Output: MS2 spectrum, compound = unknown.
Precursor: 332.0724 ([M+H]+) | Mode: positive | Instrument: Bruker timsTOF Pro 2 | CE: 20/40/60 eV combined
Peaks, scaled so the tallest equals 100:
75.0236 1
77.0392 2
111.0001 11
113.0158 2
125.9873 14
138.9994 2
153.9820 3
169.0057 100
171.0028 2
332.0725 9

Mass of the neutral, [M+H]+ basis: 332.0724 - 1.0073 = 331.0651 Da
Of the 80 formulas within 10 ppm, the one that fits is C14H18ClNO4S (+1.9 ppm, RDBE 6).
Sub-formulas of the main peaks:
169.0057 C8H6ClO2+, loss of C6H13NO2S
111.0001 C6H4Cl+, loss of C8H15NO4S
The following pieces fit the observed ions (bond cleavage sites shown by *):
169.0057 *C(=O)c1ccc(Cl)cc1OC
111.0001 *c1ccc(Cl)cc1*
The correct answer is 4-chloro-N-{[1-(methanesulfonylmethyl)cyclopropyl]methyl}-2-methoxybenzamide, C14H18ClNO4S, SMILES COc1cc(Cl)ccc1C(=O)NCC1(CS(C)(=O)=O)CC1.
